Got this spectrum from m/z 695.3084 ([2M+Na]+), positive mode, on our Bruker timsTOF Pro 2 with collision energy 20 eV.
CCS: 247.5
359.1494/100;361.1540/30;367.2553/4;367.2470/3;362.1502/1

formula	C19H20N4O2
